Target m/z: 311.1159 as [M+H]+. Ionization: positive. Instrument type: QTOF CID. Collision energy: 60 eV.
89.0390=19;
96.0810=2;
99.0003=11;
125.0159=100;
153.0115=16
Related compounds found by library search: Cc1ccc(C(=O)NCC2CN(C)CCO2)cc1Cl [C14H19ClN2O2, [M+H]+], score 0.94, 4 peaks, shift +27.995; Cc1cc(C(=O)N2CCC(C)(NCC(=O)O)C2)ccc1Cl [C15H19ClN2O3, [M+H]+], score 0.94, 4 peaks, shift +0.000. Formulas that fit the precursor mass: C15H19ClN2O3 (+0.7 ppm), C8H16ClFN8O2 (+5.6 ppm), C21H14N2O (-6.4 ppm); 44 CHNOPSFCl formulas within 10 ppm. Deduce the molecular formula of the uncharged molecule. C15H19ClN2O3. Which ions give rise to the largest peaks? 153.0115 C8H6ClO+; 125.0159 C7H6Cl+; 89.0390 C7H5+. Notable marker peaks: 125.0159 = chlorobenzyl. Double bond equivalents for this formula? 7. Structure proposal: Cc1c(Cl)cccc1C(=O)N1CCCC(O)(CC(N)=O)C1.
